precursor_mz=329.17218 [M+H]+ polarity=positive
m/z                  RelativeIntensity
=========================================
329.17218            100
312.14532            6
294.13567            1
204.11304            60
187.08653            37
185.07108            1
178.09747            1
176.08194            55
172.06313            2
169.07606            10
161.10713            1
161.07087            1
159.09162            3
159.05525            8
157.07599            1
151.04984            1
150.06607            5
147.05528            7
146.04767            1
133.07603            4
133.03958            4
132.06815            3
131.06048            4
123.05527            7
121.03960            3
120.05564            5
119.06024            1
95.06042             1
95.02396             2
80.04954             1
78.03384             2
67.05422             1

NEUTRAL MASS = 328.1648
FORMULA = C16H20N6O2
GROUPS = amide; pyridine; piperidine; pyrazole
SMILES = CNC(=O)c1ccn(C2CCCN(c3ccncc3C(N)=O)C2)n1
INSTRUMENT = Orbitrap ID-X
COLLISION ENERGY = NCE 20/45/60 merged
